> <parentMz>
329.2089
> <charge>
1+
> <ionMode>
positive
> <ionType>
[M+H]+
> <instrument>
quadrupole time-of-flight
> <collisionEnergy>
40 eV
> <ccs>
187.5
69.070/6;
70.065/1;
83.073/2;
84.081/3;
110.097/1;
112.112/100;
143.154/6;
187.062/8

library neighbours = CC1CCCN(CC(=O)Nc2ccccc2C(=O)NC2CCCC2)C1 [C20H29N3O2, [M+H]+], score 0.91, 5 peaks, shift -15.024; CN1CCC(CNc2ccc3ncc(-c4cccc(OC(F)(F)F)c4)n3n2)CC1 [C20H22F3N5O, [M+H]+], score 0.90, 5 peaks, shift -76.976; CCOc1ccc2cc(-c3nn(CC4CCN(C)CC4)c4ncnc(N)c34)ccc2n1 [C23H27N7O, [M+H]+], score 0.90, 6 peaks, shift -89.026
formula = C17H24N6O
smiles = CC1CN(C)CCC1N(C)C(=O)Nc1cnn(-c2ccccc2)n1
name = 1-(1,3-dimethylpiperidin-4-yl)-1-methyl-3-(2-phenyl-2H-1,2,3-triazol-4-yl)urea
